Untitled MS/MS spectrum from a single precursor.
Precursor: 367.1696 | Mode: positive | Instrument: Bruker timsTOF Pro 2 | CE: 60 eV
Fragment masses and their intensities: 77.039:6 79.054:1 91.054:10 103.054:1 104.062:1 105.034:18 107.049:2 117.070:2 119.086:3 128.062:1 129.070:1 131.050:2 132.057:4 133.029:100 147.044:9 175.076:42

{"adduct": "[M+H]+", "formula": "C18H26N2O4S", "smiles": "CC1(C)COc2c(C(=O)N3CCC(CNS(C)(=O)=O)CC3)cccc21", "name": "N-{[1-(3,3-dimethyl-2,3-dihydro-1-benzofuran-7-carbonyl)piperidin-4-yl]methyl}methanesulfonamide"}
